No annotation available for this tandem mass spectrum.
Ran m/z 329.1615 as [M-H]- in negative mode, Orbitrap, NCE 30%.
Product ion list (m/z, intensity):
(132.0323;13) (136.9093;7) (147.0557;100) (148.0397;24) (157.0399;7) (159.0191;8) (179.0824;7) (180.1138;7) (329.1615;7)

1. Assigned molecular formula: C17H22N4O3
2. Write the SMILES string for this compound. COc1cccc(C=NNC(=O)CCc2c(C)n[nH]c2C)c1OC
